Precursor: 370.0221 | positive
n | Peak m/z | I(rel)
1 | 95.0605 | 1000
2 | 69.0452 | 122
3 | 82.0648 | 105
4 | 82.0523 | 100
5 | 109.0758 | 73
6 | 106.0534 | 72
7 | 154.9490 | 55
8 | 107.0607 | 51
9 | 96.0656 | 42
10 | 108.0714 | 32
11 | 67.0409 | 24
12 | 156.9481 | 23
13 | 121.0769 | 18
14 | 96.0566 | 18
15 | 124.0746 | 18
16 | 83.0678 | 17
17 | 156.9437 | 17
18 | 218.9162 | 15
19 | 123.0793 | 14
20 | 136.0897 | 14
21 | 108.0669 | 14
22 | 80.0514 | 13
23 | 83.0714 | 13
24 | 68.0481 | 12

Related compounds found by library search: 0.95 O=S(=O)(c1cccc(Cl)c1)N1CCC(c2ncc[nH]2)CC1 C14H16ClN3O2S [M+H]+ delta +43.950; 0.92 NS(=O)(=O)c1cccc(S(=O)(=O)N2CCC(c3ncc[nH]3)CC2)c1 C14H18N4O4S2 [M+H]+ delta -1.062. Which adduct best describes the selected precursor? [M+H]+. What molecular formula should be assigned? C14H16BrN3O2S. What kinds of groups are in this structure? sulfonamide; benzene ring; piperidine; imidazole; aryl bromide. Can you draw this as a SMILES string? O=S(=O)(c1ccc(Br)cc1)N1CCC(c2ncc[nH]2)CC1. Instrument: Bruker timsTOF Pro 2. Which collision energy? 60 eV. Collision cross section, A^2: 174.7.
